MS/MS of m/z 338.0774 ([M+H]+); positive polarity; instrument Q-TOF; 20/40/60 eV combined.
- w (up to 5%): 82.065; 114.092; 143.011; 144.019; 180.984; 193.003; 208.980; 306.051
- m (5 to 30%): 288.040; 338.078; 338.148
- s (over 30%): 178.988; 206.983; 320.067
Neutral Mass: 337.0693
Precursor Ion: C14H16ClF3NO3+
Fragments: 320.067 C14H14ClF3NO2+, 288.040 C13H10ClF3NO+, 178.988 C7H3ClF3+
Neutral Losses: H2O (water) to 320.067
Formula: C14H15ClF3NO3
Rdbe: 6
Groups: amide, alcohol, methoxy, benzene ring, pyrrolidine, trifluoromethyl, aryl chloride
Smiles: COC1CC(CO)N(C(=O)c2ccc(C(F)(F)F)cc2Cl)C1
